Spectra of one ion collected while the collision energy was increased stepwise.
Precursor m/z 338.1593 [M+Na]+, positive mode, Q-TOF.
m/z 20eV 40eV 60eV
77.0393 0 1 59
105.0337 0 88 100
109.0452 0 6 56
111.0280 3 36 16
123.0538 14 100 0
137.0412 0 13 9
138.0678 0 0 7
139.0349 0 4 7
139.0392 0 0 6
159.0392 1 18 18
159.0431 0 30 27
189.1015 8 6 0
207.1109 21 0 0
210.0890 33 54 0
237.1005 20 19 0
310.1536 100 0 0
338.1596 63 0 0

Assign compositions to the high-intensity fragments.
210.0890 C12H13NNaO+, 137.0412 C3H6N4NaO+, 105.0337 C7H5O+, 77.0393 C6H5+
Anyone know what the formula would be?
C16H21N5O2
Structural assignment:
COCCn1nnc(C2(NC(=O)c3ccccc3)CCCC2)n1
